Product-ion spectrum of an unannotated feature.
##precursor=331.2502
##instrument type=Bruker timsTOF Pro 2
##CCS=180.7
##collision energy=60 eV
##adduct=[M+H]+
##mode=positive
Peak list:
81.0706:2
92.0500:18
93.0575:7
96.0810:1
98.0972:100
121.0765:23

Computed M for [M+H]+: 331.2502 - 1.0073 = 330.2429
Mass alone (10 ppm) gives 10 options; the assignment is C19H30N4O, error +2.9 ppm, RDBE 7.
Identify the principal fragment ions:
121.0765 C7H9N2+, loss of C12H22N2O
98.0972 C6H12N+, loss of C13H19N3O
93.0575 C6H7N+, loss of C13H24N3O
92.0500 C6H6N+, loss of C13H25N3O
Explained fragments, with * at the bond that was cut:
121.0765 *CN(*)Cc1ccccn1
98.0972 *C1CCCNCC1
93.0575 *Cc1ccccn1
92.0500 *Cc1ccccn1
Formula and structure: C19H30N4O; O=C(CN(Cc1ccccn1)C1CCCNCC1)NCC1CCC1
